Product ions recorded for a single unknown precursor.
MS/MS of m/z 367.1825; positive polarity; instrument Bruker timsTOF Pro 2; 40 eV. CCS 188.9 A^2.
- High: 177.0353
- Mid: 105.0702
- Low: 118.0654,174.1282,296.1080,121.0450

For [M+H]+ the neutral molecule weighs 367.1825 - 1.0073 = 366.1752.
Elemental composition C22H23FN2O2 (+2.4 ppm, RDBE 12), picked from 60 formulas within 10 ppm.
Formulas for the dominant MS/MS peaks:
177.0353 C10H6FO2+, loss of C12H18N2
174.1282 C12H16N+, loss of C10H8FNO2
118.0654 C8H8N+, loss of C14H16FNO2
105.0702 C8H9+, loss of C14H15FN2O2
The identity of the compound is Cc1c(C(=O)NCc2ccccc2CN2CCCC2)oc2ccc(F)cc12, formula C22H23FN2O2.
